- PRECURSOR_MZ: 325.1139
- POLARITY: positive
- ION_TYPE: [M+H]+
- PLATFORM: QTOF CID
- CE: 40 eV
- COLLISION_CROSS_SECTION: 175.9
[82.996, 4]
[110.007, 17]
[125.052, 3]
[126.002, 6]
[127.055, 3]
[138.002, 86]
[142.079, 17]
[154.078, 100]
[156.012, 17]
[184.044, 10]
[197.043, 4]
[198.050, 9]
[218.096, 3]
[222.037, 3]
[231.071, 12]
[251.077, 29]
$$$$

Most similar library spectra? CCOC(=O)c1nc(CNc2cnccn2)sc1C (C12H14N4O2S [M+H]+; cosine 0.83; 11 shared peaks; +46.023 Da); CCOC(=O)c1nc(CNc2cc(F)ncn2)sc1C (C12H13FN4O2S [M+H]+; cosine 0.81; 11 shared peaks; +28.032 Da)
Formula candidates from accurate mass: C9H12F4N8O (-1.2 ppm), C12H11F3N8 (+2.3 ppm), C14H17FN4O2S (+3.1 ppm), C13H19ClF6 (-4.1 ppm), C11H21FN4O2S2 (-7.3 ppm); 63 CHNOPSFCl formulas within 10 ppm
MolecularFormula: C14H17FN4O2S
Which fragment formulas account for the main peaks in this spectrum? 251.077 C11H12FN4S+, 184.044 C8H10NO2S+, 156.012 C6H6NO2S+, 154.078 C7H9FN3+, 142.079 C6H9FN3+
RDB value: 8
2D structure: CCOC(=O)c1nc(CNc2ncnc(CC)c2F)sc1C
Compound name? ethyl 2-{[(6-ethyl-5-fluoropyrimidin-4-yl)amino]methyl}-5-methyl-1,3-thiazole-4-carboxylate
